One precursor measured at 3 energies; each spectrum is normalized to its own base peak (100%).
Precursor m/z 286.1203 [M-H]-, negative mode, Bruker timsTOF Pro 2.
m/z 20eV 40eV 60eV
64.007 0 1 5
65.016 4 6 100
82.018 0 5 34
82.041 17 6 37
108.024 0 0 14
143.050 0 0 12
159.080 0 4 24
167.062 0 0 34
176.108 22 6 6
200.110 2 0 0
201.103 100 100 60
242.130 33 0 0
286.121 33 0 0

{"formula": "C15H17N3O3", "smiles": "Cc1ccccc1C(C)CC(=O)Nc1cc(C(=O)O)n[nH]1"}
